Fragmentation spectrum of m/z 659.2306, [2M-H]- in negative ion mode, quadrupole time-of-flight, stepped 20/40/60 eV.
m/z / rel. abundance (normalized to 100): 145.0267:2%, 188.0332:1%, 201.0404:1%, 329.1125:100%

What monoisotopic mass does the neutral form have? 330.1191. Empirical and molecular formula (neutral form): C15H17F3N2O3. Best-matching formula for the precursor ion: C30H33F6N4O6-. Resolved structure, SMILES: CC1(NCC(=O)O)CCN(C(=O)c2cccc(C(F)(F)F)c2)C1.
